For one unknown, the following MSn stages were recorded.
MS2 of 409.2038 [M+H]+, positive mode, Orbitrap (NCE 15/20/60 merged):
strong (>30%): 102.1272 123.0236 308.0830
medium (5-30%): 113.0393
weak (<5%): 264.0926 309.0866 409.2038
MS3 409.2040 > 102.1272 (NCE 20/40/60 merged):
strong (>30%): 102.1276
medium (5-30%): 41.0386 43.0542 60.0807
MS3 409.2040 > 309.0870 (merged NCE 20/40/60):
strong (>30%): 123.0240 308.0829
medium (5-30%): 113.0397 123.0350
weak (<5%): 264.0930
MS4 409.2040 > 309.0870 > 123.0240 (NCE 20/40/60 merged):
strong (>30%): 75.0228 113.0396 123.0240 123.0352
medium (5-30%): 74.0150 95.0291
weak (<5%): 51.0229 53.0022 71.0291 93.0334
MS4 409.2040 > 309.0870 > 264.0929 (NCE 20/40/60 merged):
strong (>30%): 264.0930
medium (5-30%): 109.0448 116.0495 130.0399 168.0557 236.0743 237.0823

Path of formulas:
C23H26FN4O2+ -(C17H10FN3O2)-> C6H16N+
Question: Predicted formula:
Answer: C23H25FN4O2
Question: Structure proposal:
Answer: CCCN(CCC)C(=O)c1cnn(-c2ccccc2)c1NC(=O)c1cccc(F)c1
